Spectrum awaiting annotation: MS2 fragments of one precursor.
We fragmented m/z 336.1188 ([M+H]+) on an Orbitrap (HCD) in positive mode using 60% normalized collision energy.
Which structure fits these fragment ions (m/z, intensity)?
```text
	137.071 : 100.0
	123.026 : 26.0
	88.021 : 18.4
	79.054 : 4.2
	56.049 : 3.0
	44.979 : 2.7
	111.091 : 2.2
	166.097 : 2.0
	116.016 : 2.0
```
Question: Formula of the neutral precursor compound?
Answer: C16H21N3OS2
Question: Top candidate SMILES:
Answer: Cc1nn(C)c(C)c1C(=O)N1CCSC(c2cccs2)CC1
